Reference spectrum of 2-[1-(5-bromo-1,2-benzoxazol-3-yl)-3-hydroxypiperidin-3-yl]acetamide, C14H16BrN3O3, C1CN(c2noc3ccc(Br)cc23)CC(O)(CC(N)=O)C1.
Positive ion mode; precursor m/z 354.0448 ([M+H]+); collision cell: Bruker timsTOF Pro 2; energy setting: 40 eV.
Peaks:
# Mass, INTENSITY
291.0131, 100
95.0729, 54
94.0653, 25
224.9662, 18
197.9554, 8
122.0600, 7
212.0956, 6
319.0107, 6
123.0681, 5
80.0500, 4
249.9867, 4
211.0856, 3
93.0574, 3
77.0395, 3
67.0548, 2
212.9667, 2
